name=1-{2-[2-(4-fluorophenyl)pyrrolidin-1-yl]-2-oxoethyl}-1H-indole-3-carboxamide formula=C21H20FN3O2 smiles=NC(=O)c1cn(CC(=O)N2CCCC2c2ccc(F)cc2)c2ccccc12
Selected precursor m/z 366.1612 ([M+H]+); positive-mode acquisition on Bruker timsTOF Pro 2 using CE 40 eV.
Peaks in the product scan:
n | mz | height | label
1 | 109.045 | 74 | C7H6F+
2 | 130.065 | 1000 | C9H8N+
3 | 132.081 | 26 | C9H10N+
4 | 144.045 | 33 | C9H6NO+
5 | 149.077 | 184 | C10H10F+
6 | 173.072 | 31 | 
7 | 349.135 | 51 | C21H18FN2O2+
